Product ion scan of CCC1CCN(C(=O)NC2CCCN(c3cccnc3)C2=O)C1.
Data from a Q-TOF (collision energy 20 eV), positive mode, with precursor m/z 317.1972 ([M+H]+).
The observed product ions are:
# Mass | RelativeIntensity
100.1125 | 360
126.0921 | 191
147.0922 | 24
218.0933 | 1000
317.1979 | 967
Ion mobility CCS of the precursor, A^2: 182.0
